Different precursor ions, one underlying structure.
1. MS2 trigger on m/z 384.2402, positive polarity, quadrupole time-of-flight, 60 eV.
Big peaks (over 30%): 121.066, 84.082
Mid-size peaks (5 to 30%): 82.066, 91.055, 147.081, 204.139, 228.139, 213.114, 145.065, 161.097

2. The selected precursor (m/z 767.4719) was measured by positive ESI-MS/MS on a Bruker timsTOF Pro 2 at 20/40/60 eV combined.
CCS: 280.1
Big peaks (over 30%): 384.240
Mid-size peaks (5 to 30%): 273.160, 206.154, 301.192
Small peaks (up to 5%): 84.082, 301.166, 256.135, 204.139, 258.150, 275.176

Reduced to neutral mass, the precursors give 383.2329 from 384.2402 as [M+H]+; 383.2323 from 767.4719 as [2M+H]+.
FORMULA: C21H29N5O2
FRAGMENTS: from the [2M+H]+ precursor, 384.240 C21H30N5O2+, 301.166 C16H21N4O2+, 206.154 C13H20NO+, 204.139 C13H18NO+, 84.082 C5H10N+
SMILES: COc1ccc(CC2CCCCN2C(=O)c2cn(C3CCNCC3)nn2)cc1
